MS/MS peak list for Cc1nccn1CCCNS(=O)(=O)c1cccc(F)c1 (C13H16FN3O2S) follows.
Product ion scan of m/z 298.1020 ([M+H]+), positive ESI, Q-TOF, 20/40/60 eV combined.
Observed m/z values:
strong (>30%): 95.0297 [C6H4F+] 298.1028 [C13H17FN3O2S+]
medium (5-30%): 75.0234 [C6H3+] 82.0531 [C4H6N2+] 83.0609 [C4H7N2+] 158.9918 [C6H4FO2S+] 188.0183 [C7H7FNO2S+]
weak (<5%): 81.0452 [C4H5N2+]
CCS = 163.3
